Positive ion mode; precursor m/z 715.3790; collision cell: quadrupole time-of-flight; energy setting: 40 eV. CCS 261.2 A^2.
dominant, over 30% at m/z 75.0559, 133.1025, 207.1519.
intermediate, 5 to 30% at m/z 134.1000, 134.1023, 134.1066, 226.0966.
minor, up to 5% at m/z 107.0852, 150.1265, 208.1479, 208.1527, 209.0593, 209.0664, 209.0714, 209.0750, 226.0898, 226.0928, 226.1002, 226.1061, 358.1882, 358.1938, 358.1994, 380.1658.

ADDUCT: [2M+H]+
NEUTRAL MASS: 357.1853
PRECURSOR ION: C40H49F2N6O4+
FRAGMENTS: 226.0966 C13H12N3O+, 75.0559 C2H7N2O+
FORMULA: C20H24FN3O2
GROUPS: amide; urea; benzene ring; aryl fluoride
SMILES: Cc1ccc(C)c(C(C)NC(=O)CNC(=O)NCc2ccc(F)cc2)c1
